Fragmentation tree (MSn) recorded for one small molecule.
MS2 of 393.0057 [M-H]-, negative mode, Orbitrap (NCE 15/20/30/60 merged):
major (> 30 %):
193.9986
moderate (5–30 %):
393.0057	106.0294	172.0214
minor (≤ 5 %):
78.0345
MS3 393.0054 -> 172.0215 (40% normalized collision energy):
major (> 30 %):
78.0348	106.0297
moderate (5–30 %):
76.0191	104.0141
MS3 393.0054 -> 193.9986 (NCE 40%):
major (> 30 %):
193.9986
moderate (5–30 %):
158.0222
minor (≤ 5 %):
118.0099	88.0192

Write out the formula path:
C15H7ClF5N2O3- -(C8H3ClF3NO)-> C7H4F2NO2-
C15H7ClF5N2O3- -(C8H3F2NO3)-> C7H4ClF3N-
Provide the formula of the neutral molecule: C15H8ClF5N2O3
Output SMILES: O=C(Nc1ccc2c(c1)OC(F)(F)O2)Nc1ccc(Cl)c(C(F)(F)F)c1
